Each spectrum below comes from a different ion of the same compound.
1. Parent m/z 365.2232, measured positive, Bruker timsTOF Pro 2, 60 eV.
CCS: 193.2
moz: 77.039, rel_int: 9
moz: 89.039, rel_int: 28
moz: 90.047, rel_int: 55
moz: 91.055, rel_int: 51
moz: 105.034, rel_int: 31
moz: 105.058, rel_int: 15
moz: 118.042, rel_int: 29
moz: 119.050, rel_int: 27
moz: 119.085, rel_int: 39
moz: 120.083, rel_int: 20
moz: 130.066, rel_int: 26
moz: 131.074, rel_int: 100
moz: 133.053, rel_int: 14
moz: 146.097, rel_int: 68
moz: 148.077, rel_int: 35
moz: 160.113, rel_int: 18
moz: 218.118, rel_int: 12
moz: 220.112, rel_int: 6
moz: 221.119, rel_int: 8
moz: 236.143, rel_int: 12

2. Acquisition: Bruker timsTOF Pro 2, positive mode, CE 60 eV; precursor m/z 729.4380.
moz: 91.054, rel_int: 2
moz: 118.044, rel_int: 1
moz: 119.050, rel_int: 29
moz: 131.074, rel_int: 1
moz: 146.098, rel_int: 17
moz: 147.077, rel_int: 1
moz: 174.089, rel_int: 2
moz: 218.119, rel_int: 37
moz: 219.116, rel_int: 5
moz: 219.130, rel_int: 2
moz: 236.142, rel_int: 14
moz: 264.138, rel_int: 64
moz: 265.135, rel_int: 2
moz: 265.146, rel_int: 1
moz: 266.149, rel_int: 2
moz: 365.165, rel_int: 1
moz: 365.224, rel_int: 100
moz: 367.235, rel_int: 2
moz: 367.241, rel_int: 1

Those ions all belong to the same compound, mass 364.2159 from 365.2232 as [M+H]+, 364.2154 from 729.4380 as [2M+H]+.
FORMULA: C23H28N2O2
FRAGMENTS: from the [M+H]+ precursor, 146.097 C10H12N+; 131.074 C9H9N+; 119.085 C9H11+; 91.055 C7H7+; 90.047 C7H6+
SMILES: Cc1cc2c(cc1C)N(C(=O)c1ccc(CN(C)C(=O)C(C)C)cc1)CC2
